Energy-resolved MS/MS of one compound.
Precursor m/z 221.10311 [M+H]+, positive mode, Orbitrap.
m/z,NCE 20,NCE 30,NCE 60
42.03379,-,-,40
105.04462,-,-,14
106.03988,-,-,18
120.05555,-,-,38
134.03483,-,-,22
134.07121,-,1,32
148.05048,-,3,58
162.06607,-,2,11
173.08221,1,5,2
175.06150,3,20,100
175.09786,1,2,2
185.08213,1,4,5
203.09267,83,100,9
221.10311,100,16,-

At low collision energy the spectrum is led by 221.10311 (C10H13N4O2+); at high energy, 175.06150 (C8H7N4O+) takes over.
Q: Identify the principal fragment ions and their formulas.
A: 203.09267 C10H11N4O+, 175.06150 C8H7N4O+
Q: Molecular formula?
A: C10H12N4O2
Q: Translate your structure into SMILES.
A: CCn1cc(-c2nn(C)cc2C(=O)O)cn1
